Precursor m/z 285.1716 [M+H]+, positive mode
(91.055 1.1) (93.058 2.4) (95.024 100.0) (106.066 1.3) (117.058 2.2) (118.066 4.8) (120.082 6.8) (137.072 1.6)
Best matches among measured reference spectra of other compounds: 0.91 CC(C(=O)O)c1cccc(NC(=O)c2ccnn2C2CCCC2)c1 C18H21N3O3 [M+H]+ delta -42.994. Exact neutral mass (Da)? 284.1637. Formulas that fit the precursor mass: C13H21FN4O2 (-1.9 ppm), C16H20N4O (+2.2 ppm), C13H24N4OS (-9.7 ppm), C10H25ClN4O3 (+9.9 ppm); 17 CHNOPSFCl formulas within 10 ppm. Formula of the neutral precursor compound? C16H20N4O. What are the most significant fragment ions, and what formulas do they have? 120.082 C8H10N+, 118.066 C8H8N+, 95.024 C4H3N2O+. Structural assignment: CC(C)n1ccc(C(=O)N2CCC(c3ccncc3)C2)n1. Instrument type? Bruker timsTOF Pro 2. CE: 60 eV. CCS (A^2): 172.8.
